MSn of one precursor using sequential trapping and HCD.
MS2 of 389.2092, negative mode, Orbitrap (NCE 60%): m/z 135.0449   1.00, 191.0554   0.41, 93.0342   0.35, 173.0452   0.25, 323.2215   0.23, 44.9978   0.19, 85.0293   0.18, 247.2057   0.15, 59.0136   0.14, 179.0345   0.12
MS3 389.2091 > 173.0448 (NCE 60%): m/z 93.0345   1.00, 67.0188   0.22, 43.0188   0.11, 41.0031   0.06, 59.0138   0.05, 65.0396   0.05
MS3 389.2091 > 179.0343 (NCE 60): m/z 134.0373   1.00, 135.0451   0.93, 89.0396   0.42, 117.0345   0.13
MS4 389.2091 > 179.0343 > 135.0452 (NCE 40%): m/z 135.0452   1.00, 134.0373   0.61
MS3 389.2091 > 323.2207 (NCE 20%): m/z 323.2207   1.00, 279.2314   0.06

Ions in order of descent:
C20H34ClO5- -(CH3ClO)-> C19H31O4-
adduct: [M+Cl]-
formula: C20H34O5
smiles: CC1CCC2(CO)C(C(=O)O)=CCCC2C1(C)CCC(CO)CCO
